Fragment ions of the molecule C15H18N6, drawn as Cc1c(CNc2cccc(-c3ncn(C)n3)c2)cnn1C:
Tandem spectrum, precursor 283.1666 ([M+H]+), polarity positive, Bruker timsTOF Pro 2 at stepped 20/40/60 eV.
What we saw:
peak 283.1672 I=15, peak 187.0985 I=29, peak 175.0984 I=5, peak 109.0765 I=100, peak 97.0765 I=9
CCS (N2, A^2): 163.2
